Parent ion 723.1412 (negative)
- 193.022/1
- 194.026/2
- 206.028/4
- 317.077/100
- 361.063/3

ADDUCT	[2M-H]-
FORMULA	C17H15FN2O4S
SMILES	CN(C(=O)c1ccc(C(=O)O)s1)C1CCN(c2ccccc2F)C1=O
INSTRUMENT	Bruker timsTOF Pro 2
COLLISION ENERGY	40 eV
CCS	247.5
